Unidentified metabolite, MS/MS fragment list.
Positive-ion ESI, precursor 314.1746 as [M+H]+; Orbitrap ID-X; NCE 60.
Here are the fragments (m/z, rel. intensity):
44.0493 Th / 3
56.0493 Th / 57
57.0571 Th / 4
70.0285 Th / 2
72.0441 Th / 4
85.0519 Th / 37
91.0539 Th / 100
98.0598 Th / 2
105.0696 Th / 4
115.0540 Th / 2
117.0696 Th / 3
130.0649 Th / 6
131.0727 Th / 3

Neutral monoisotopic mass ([M+H]+): 314.1746 - 1.0073 = 313.1673 Da
Candidate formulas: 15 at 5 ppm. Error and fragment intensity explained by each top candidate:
C19H23NO3 -1.5 ppm, 100%
C13H24N5O2P +1.8 ppm, 100%
C12H20FN7O2 +3.4 ppm, 100%
Fragment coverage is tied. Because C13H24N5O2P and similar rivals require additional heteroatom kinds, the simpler C19H23NO3 is chosen (-1.5 ppm; RDBE 9).
Interpreting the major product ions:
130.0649 C9H8N+, loss of C10H16O3
105.0696 C8H9+, loss of C11H15NO3
91.0539 C7H7+, loss of C12H17NO3; benzyl/tropylium
85.0519 C4H7NO+, loss of C15H17O2
72.0441 C3H6NO+, loss of C16H18O2
57.0571 C3H7N+, loss of C16H17O3
56.0493 C3H6N+, loss of C16H18O3
Portions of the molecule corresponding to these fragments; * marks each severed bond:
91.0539 *C(*)c1ccccc1
85.0519 *C1CNCCO1
72.0441 *CNCCO*
57.0571 *CCNC*
What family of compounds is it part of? Phenol ethers
On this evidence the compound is Reboxetine (C19H23NO3), SMILES CCOc1ccccc1OC(c1ccccc1)C1CNCCO1.
